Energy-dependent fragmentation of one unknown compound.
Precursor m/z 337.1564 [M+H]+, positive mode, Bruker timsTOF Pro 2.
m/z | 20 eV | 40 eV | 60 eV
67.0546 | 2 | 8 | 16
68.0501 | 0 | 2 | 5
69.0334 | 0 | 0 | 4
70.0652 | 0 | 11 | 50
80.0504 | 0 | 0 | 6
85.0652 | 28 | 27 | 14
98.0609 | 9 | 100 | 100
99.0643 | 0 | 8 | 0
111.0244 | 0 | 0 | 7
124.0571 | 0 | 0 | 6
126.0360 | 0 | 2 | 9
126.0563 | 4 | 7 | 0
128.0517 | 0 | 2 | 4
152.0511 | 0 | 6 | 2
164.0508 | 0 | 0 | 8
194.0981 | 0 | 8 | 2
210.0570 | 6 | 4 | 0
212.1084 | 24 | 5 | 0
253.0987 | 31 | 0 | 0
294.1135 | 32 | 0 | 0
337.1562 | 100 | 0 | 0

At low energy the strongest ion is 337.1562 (C17H22FN2O4+), but at high energy 98.0609 (C5H8NO+) outgrows it.
Major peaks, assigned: 294.1135 C15H17FNO4+; 253.0987 C12H14FN2O3+; 212.1084 C11H15FNO2+; 98.0609 C5H8NO+; 85.0652 C5H9O+; 70.0652 C4H8N+; 67.0546 C5H7+
Elemental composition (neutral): C17H21FN2O4
In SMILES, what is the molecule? C1(C(=O)Nc2cc(F)ccc2OCC2CCCO2)CC(=O)N(C)C1
